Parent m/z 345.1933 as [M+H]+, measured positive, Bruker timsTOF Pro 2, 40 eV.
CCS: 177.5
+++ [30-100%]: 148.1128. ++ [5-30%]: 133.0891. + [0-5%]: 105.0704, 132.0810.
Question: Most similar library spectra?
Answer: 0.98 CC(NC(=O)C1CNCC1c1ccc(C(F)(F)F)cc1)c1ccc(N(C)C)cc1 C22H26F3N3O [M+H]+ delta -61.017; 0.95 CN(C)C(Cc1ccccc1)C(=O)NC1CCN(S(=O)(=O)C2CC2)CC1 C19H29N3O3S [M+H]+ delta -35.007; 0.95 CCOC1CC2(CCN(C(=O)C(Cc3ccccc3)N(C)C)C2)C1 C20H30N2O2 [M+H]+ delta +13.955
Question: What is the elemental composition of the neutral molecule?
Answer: C18H24N4O3
Question: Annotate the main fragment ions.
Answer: 148.1128 C10H14N+, 133.0891 C9H11N+
Question: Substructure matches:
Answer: amide; tertiary amine; benzene ring; morpholine
Question: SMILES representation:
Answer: Cc1nnc(C2CN(C(=O)C(Cc3ccccc3)N(C)C)CCO2)o1
Question: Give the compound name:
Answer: 2-(dimethylamino)-1-[2-(5-methyl-1,3,4-oxadiazol-2-yl)morpholin-4-yl]-3-phenylpropan-1-one
